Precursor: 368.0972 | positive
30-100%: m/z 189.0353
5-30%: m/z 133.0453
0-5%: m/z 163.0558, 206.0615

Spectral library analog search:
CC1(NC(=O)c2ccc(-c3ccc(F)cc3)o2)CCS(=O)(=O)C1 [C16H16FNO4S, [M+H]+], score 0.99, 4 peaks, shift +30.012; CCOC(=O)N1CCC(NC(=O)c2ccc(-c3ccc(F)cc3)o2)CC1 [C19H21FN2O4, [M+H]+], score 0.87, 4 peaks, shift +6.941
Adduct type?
[M+H]+
Write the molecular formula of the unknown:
C17H18FNO5S
PRECURSOR_FORMULA:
C17H19FNO5S+
Double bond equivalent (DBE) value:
9
2D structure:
O=C(NCC1(O)CCS(=O)(=O)CC1)c1ccc(-c2ccccc2F)o1
Which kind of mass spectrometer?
Bruker timsTOF Pro 2
Which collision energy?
40 eV
CCS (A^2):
186.6
